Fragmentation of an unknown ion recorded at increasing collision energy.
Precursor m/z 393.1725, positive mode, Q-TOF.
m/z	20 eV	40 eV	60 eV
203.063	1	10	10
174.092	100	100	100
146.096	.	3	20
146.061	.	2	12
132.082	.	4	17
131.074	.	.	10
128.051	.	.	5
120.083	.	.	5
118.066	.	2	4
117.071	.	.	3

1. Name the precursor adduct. [M+H]+
2. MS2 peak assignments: 203.063 C11H8FN2O+, 146.096 C10H12N+
3. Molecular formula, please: C22H21FN4O2
4. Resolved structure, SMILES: Cc1cc(F)ccc1-n1ccc(C(=O)NC(C)c2ccc3c(c2)CCC(=O)N3)n1
